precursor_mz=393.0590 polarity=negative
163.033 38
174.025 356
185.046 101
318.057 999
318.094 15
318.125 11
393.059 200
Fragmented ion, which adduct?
[M-H]-
Which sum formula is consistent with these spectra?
C18H14N6OS2
SMILES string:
CSc1nnnn1-c1ccc(C(=O)Nc2nc(-c3ccccc3)cs2)cc1
Which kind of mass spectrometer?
Orbitrap ID-X
Collision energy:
20% (normalized)
